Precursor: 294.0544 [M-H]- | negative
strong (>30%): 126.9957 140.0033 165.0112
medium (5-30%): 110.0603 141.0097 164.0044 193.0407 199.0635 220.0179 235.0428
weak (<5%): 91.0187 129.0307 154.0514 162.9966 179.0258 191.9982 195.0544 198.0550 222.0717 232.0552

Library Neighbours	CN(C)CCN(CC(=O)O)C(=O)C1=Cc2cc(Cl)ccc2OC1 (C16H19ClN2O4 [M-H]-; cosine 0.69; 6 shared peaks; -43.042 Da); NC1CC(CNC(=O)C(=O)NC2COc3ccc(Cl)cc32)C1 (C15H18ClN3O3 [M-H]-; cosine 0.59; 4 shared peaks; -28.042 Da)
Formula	C14H14ClNO4
Precursor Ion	C14H13ClNO4-
Fragments	235.0428 C12H10ClNO2-, 220.0179 C11H7ClNO2-, 199.0635 C12H9NO2-, 165.0112 C9H6ClO-, 164.0044 C9H5ClO-, 140.0033 C7H5ClO-, 126.9957 C6H4ClO-, 110.0603 C6H8NO-
Rdbe	8
Smiles	CC(C(=O)O)N(C)C(=O)C1=Cc2cc(Cl)ccc2OC1
Instrument	Bruker timsTOF Pro 2
Collision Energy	40 eV
Ccs	170.6
